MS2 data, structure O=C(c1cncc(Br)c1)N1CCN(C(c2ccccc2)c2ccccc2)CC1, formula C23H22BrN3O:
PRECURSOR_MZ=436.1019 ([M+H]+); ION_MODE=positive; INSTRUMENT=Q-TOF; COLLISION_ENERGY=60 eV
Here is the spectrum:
141.0705; 3 [C11H9+]
151.0540; 4
152.0623; 42
165.0706; 47 [C13H9+]
167.0857; 100 [C13H11+]
